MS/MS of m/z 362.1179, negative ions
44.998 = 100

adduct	[M+HCOO]-
formula	C16H19N3O2S
groups	amide; alcohol; secondary amine; benzene ring; pyrrolidine; thiazole
smiles	Cc1ncsc1-c1ccc(CNC(=O)C2CC(O)CN2)cc1
instrument	Orbitrap ID-X
collision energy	stepped or merged NCE 15/20/60
